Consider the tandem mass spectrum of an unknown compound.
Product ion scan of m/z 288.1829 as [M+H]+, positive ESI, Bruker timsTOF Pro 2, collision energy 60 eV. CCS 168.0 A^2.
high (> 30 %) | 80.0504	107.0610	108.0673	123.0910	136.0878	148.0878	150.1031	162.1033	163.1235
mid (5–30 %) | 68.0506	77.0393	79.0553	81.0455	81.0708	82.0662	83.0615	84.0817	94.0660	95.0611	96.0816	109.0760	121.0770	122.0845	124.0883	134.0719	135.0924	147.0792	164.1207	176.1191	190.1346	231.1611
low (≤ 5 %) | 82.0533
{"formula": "C15H21N5O", "groups": "aniline nitrogen, piperidine, pyrimidine", "smiles": "Cc1ncc(C)c(N2CCCC(Cc3noc(C)n3)C2)n1"}
